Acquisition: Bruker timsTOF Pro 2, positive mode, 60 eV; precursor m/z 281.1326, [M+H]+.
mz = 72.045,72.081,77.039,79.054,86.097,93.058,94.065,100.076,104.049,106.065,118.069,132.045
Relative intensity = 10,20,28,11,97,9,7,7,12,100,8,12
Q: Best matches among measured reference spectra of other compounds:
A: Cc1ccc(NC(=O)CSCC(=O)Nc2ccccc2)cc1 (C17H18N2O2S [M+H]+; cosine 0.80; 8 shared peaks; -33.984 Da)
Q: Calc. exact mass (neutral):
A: 280.1245
Q: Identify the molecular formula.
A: C14H20N2O2S
Q: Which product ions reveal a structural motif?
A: 77.039 = phenyl
Q: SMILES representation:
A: CCN(CC)C(=O)CSCC(=O)Nc1ccccc1
